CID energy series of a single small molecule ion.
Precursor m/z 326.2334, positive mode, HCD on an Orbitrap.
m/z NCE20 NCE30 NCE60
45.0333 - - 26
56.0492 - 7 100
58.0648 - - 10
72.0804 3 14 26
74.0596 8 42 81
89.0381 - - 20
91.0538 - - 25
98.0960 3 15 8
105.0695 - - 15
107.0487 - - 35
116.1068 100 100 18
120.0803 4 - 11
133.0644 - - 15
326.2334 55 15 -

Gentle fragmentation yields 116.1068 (C6H14NO+) as the main ion, while stronger fragmentation makes 56.0492 (C3H6N+) the main ion.
{"adduct": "[M+H]+", "fragments": "133.0644 C9H9O+, 120.0803 C8H10N+, 116.1068 C6H14NO+, 107.0487 C7H7O+, 105.0695 C8H9+, 98.0960 C6H12N+, 91.0538 C7H7+, 89.0381 C7H5+", "formula": "C18H31NO4", "class": "Benzylethers", "smiles": "CC(C)NCC(O)COc1ccc(COCCOC(C)C)cc1", "name": "Bisoprolol"}
